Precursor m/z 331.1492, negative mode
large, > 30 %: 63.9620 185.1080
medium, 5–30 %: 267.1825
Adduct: [M-H]-
Neutral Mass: 332.1558
Formula: C18H24N2O2S
Groups: sulfone, benzene ring, pyridine
Smiles: CCc1c(C)nc2ccccc2c1NCC1CCS(=O)(=O)CC1
Name: 4-{[(3-ethyl-2-methylquinolin-4-yl)amino]methyl}-1lambda6-thiane-1,1-dione
Instrument: Bruker timsTOF Pro 2
Collision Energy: 40 eV
Ccs: 183.5
